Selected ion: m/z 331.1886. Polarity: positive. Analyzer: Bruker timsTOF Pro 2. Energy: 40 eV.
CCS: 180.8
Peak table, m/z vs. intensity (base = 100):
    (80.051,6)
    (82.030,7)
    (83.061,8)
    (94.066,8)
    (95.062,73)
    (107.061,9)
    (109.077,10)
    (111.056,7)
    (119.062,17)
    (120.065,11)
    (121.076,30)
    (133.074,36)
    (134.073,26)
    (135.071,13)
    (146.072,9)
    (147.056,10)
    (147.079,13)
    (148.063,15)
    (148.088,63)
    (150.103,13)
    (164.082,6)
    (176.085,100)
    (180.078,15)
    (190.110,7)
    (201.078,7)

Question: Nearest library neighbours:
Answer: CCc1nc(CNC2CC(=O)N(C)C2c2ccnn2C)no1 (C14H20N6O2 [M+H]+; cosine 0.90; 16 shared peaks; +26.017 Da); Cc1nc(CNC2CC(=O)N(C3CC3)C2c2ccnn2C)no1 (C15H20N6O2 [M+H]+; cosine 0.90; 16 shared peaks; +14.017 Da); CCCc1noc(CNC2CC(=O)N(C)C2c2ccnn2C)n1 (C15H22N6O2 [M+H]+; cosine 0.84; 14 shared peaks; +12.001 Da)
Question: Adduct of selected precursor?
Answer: [M+H]+
Question: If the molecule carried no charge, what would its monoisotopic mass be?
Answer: 330.1804
Question: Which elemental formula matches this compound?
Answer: C16H22N6O2
Question: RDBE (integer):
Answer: 9
Question: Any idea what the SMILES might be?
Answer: CCc1nc(CNC2CC(=O)N(C3CC3)C2c2ccnn2C)no1
